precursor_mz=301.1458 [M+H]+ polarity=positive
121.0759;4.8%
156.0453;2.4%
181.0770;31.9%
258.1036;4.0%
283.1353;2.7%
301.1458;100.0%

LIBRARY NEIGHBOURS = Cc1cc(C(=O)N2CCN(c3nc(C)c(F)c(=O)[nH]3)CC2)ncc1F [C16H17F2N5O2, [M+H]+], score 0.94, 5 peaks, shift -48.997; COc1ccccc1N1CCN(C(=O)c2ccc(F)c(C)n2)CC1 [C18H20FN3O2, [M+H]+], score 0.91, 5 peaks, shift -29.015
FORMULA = C16H17FN4O
PRECURSOR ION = C16H18FN4O+
FRAGMENTS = 258.1036 C14H13FN3O+, 181.0770 C9H10FN2O+, 121.0759 C7H9N2+
GROUPS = amide, pyridine, piperazine, aryl fluoride
SMILES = Cc1nc(C(=O)N2CCN(c3ccccn3)CC2)ccc1F
INSTRUMENT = Orbitrap ID-X
COLLISION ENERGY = NCE 20
